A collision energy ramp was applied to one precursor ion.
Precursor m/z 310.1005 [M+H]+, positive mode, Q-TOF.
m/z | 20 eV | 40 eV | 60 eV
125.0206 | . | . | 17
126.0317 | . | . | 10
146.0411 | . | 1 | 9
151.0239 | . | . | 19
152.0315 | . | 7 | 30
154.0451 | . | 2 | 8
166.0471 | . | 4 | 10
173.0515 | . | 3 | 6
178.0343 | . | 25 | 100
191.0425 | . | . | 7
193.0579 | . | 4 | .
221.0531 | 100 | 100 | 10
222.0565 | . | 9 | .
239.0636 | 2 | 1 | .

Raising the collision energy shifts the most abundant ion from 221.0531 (C11H7F2N2O+) to 178.0343 (C9H4F2N2+).
1. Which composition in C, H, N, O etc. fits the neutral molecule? C14H13F2N3O3
2. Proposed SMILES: Cc1cc(C(=O)OC(C)C(N)=O)nn1-c1ccc(F)cc1F
